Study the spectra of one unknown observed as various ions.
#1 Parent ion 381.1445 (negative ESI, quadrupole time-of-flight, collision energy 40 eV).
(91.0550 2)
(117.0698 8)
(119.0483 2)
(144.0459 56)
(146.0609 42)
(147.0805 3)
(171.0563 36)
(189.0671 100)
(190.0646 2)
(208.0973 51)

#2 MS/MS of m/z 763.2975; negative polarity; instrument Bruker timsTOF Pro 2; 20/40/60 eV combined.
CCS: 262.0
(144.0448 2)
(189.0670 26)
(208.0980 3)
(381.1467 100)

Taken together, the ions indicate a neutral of 382.1518 from 381.1445 as [M-H]-, 382.1524 from 763.2975 as [2M-H]-.
Formula	C21H22N2O5
Fragments	from the [M-H]- precursor, 208.0973 C11H14NO3-, 189.0671 C10H9N2O2-, 171.0563 C10H7N2O-, 146.0609 C9H8NO-, 144.0459 C9H6NO-
Smiles	COc1cccc(C(C)(CC(=O)O)NC(=O)CN2Cc3ccccc3C2=O)c1
